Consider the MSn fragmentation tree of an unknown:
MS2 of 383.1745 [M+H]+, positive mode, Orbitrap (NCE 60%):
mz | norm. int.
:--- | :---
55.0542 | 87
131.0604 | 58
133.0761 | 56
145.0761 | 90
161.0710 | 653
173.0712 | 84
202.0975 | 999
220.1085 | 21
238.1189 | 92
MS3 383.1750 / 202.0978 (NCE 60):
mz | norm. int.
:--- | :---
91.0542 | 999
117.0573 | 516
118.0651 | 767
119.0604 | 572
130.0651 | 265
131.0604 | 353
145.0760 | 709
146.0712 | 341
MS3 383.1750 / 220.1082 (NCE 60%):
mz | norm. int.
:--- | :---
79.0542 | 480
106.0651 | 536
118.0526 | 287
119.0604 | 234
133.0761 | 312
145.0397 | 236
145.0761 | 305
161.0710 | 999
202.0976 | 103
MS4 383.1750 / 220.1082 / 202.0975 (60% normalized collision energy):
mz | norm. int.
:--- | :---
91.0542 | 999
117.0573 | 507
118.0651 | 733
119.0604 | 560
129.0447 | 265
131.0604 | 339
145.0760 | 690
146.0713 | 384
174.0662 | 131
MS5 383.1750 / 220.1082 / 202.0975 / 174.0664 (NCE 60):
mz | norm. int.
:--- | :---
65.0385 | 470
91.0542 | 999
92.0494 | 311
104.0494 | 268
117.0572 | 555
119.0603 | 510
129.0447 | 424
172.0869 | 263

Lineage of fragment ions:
C17H27N4O4S+, minus C6H15NO3S gives C11H12N3O+
C17H27N4O4S+, minus C6H13NO2S gives C11H14N3O2+, minus H2O gives C11H12N3O+, minus C2H4 gives C9H8N3O+
Assigned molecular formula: C17H26N4O4S. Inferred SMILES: CC(=O)NCC1CCn2ncc(C(=O)NS(=O)(=O)C3CCCCC3)c2C1.
